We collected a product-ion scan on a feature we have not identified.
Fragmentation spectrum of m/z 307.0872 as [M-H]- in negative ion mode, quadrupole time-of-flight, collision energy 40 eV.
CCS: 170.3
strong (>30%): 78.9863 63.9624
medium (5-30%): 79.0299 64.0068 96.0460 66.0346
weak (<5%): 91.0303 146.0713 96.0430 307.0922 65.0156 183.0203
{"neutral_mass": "308.0943", "precursor_ion": "C13H15N4O3S-", "fragments": "79.0299 C4H3N2-; 78.9863 CH3O2S-; 63.9624 O2S-", "formula": "C13H16N4O3S", "rdbe": "8", "groups": "amide, pyrazole", "smiles": "Cn1ncc(C(=O)NC2CCS(=O)(=O)C2)c1-n1cccc1"}
